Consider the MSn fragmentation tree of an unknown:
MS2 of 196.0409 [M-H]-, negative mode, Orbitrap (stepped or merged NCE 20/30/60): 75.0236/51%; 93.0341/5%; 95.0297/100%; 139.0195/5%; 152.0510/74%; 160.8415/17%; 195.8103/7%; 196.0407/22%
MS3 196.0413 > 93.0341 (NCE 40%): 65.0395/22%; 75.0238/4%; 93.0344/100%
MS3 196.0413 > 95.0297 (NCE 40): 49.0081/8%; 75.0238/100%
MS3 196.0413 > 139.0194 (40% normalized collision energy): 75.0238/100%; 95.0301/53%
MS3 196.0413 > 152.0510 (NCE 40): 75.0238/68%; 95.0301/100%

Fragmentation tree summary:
C9H7FNO3- -(C3H3NO3)-> C6H4F-
C9H7FNO3- -(C2H3NO)-> C7H4FO2-
C9H7FNO3- -(CO2)-> C8H7FNO-
1. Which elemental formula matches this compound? C9H8FNO3
2. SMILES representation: O=C(O)CNC(=O)c1cccc(F)c1
